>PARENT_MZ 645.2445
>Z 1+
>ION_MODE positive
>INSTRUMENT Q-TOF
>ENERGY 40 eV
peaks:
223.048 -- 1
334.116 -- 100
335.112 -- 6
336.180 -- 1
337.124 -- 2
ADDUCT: [2M+Na]+
NEUTRAL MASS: 311.1270
FORMULA: C17H17N3O3
PRECURSOR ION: C34H34N6NaO6+
FRAGMENTS: 334.116 C17H17N3NaO3+
RDBE: 11
GROUPS: carboxylic acid; amide; pyridine
SMILES: O=C(NC1CCCC1C(=O)O)c1ccc(-c2ccccn2)nc1
